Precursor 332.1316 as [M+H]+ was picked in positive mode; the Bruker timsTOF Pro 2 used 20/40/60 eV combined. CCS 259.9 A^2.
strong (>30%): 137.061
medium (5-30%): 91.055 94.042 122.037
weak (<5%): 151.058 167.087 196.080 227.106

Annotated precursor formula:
C18H22NO3S+
Which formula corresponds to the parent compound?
C18H21NO3S
Deduced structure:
COc1cc(CNC(=O)C(C)SCc2ccccc2)ccc1O
